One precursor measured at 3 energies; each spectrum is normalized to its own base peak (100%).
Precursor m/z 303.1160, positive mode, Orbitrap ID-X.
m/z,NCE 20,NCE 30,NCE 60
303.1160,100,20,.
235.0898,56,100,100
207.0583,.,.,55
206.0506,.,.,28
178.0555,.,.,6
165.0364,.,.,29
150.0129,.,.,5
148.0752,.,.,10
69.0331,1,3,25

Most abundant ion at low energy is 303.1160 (C16H19N2O2S+); at high energy it is 235.0898 (C12H15N2OS+).
Adduct	[M+H]+
Formula	C16H18N2O2S
Smiles	CCOc1ccc(-c2nc(NC(=O)C3CC3)sc2C)cc1
